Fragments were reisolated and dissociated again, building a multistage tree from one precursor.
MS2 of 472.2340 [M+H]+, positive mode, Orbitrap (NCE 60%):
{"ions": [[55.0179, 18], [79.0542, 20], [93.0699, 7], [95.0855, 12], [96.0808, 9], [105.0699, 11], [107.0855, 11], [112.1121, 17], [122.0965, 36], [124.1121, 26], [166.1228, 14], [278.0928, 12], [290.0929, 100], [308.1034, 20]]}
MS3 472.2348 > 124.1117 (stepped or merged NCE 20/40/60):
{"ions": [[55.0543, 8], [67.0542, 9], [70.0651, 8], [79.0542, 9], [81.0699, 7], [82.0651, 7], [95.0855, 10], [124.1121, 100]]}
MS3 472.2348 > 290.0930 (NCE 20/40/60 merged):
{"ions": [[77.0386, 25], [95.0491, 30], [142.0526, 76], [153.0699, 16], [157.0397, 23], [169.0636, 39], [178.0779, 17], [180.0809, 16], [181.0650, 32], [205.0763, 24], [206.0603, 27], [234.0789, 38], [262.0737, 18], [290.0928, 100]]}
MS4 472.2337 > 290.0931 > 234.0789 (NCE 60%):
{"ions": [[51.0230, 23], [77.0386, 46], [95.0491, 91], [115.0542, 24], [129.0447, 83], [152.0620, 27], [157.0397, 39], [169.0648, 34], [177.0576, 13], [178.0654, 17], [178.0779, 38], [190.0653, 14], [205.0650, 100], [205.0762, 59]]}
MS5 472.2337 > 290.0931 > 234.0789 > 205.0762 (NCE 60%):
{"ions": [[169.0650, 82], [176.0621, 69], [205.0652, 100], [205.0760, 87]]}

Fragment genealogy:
C27H30N5O3+ -(C19H16N4O3)-> C8H14N+
C27H30N5O3+ -(C10H18N2O)-> C17H12N3O2+ -(C2H2NO)-> C15H10N2O+ -(CHO)-> C14H9N2+
1. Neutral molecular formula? C27H29N5O3
2. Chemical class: Benzene and substituted derivatives / Diphenylethers
3. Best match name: Zanubrutinib
4. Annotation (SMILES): C=CC(=O)N1CCC(C2CCNc3c(C(N)=O)c(-c4ccc(Oc5ccccc5)cc4)nn32)CC1
